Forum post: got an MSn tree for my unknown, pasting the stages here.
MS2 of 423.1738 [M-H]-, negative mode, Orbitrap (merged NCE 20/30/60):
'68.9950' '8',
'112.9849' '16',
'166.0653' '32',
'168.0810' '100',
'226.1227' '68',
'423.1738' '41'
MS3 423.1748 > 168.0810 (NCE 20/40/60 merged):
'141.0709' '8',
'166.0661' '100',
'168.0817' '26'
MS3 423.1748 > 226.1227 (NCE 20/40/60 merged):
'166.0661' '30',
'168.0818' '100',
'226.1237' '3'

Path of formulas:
C24H27N2O3S- -(C12H17NO3S)-> C12H10N-
C24H27N2O3S- -(C9H11NO2S)-> C15H16NO-
Which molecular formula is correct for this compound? C24H28N2O3S. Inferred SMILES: Cc1ccc(S(=O)(=O)NCC(c2cccc3ccccc23)N2CCOCC2)cc1C.
